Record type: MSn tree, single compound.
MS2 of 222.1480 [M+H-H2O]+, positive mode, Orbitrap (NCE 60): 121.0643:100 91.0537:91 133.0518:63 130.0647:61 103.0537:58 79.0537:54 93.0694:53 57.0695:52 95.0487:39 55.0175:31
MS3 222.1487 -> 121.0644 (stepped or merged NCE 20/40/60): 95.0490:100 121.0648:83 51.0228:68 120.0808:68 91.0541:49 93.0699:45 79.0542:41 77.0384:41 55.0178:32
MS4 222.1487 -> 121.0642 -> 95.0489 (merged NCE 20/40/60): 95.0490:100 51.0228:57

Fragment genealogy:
C13H20NO2+ -(C5H11NO)-> C8H9O+ -(C2H2)-> C6H7O+
{"formula": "C13H21NO3", "smiles": "CC(C)(C)NCC(O)c1ccc(O)c(CO)c1", "name": "Salbutamol"}
